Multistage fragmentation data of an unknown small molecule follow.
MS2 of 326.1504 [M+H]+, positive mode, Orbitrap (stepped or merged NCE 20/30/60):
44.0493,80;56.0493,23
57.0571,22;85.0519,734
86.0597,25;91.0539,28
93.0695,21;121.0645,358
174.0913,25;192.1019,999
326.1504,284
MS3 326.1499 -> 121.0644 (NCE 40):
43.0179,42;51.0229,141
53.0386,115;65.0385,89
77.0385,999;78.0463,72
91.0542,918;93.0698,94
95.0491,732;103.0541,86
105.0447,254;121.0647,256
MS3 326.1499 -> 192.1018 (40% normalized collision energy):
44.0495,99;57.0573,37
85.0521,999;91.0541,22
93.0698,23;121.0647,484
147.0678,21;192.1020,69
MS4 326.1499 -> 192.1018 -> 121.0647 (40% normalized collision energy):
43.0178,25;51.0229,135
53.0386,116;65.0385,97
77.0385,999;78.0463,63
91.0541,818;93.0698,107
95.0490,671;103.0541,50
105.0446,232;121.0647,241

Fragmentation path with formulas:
C18H20N3O3+ -(C10H11N3O2)-> C8H9O+
C18H20N3O3+ -(C7H6N2O)-> C11H14NO2+ -(C3H5NO)-> C8H9O+
{"formula": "C18H19N3O3", "smiles": "Cc1ccccc1OCC(=O)NCCn1cc(-c2ccco2)cn1"}
